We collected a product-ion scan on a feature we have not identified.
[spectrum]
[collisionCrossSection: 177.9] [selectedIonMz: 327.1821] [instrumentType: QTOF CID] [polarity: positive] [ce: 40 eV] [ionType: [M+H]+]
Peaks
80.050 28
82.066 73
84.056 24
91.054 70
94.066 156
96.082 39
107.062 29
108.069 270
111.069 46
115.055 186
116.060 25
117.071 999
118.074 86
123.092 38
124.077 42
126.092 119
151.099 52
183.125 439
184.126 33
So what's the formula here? C18H22N4O2
What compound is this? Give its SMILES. COC1CN(C(=O)C2Cc3ccccc3C2)CC1c1cn(C)nn1
